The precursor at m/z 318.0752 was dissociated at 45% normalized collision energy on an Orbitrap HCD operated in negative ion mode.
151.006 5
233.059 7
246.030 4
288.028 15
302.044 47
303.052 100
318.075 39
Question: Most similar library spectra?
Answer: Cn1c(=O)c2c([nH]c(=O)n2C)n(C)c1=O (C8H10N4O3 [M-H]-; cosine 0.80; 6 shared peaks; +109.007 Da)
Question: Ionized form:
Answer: [M-H]-
Question: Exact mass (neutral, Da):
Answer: 319.0836
Question: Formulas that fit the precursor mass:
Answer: C8H15F2N3O8 (-0.8 ppm), C8H19Cl2N5O4 (+3.3 ppm), C14H14ClN5O2 (-3.5 ppm); 35 CHNOPSFCl formulas within 5 ppm
Question: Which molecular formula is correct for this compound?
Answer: C14H14ClN5O2
Question: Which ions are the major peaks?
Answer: 303.052 C13H10ClN5O2-, 302.044 C13H9ClN5O2-, 288.028 C12H7ClN5O2-
Question: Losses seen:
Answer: CH3 (a methyl radical) to 303.052
Question: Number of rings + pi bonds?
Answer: 10
Question: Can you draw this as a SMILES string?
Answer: Cn1c(=O)c2c(nc(Nc3cccc(Cl)c3)n2C)n(C)c1=O
